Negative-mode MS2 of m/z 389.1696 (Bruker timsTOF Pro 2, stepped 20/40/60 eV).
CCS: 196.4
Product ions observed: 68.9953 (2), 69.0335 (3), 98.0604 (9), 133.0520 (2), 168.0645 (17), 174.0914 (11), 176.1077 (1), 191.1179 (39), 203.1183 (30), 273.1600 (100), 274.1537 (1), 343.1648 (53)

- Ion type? [M+HCOO]-
- State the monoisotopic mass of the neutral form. 344.1712
- Looking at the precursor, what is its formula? C18H24F3N2O4-
- Determine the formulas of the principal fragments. 343.1648 C17H22F3N2O2-, 273.1600 C16H21N2O2-, 203.1183 C12H15N2O-, 191.1179 C11H15N2O-, 168.0645 C6H9F3NO-
- The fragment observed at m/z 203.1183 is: C12H15N2O-
- What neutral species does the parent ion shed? CH2O2 (formic acid from the adduct) to 343.1648
- Formula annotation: C17H23F3N2O2
- Unsaturation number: 6
- Moieties: alcohol; urea; benzene ring; piperidine; trifluoromethyl
- SMILES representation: CCCC(NC(=O)N1CCC(O)(C(F)(F)F)CC1)c1ccccc1
